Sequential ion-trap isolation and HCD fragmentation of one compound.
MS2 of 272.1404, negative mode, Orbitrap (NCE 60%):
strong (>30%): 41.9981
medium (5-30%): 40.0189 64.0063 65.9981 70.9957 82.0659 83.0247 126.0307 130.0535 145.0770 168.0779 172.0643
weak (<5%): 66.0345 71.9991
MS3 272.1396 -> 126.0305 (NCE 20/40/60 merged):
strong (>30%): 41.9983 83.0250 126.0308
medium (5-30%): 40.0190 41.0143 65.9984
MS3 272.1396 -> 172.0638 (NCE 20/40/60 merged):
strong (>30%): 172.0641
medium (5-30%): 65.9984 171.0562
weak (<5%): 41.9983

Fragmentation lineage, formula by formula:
C15H18N3O2- -(C11H14)-> C4H4N3O2-
1. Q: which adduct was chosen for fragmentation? [M-H]-
2. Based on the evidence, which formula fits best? C15H19N3O2
3. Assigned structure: CC(C)n1c(=O)cc(NC(C)c2ccccc2)[nH]c1=O
4. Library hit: Mavacamten
